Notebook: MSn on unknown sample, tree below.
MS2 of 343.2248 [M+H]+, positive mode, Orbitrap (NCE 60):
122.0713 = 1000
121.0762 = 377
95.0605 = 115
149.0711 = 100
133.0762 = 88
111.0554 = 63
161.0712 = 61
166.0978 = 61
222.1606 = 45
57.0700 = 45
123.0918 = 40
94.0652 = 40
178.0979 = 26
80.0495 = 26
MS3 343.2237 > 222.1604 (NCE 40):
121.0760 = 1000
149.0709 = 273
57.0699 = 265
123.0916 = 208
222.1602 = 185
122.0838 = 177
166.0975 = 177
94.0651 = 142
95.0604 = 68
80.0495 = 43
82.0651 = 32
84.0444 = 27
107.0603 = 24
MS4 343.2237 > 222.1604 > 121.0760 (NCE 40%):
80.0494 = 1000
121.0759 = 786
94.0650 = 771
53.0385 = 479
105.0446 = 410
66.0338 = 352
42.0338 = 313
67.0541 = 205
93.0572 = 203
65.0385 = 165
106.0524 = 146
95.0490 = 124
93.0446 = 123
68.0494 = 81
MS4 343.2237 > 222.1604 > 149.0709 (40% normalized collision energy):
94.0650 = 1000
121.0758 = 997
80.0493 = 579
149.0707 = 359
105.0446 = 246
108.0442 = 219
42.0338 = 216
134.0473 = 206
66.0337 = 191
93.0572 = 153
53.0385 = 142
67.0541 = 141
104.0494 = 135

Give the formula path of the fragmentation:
C18H27N6O+ -(C6H7N3)-> C12H20N3O+ -(C5H11NO)-> C7H9N2+
C18H27N6O+ -(C6H7N3)-> C12H20N3O+ -(C4H11N)-> C8H9N2O+
Formula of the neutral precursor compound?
C18H26N6O
Which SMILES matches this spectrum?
Cc1cnc(NCC2CC(=O)N(C(C)(C)C)C2c2cnn(C)c2)nc1
